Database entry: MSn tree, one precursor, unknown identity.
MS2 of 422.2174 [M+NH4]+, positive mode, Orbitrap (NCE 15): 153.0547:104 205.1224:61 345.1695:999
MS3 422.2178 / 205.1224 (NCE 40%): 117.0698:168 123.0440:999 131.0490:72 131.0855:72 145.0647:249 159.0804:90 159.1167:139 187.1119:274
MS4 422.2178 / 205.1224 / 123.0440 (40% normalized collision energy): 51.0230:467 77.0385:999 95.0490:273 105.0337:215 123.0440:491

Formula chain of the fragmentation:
C22H32NO7+, minus C9H15NO5 gives C13H17O2+, minus C6H10 gives C7H7O2+
Q: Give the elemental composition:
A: C22H28O7
Q: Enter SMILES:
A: COc1cc(CCC(CCCCc2ccc(O)c(O)c2)OC(C)=O)cc(O)c1O
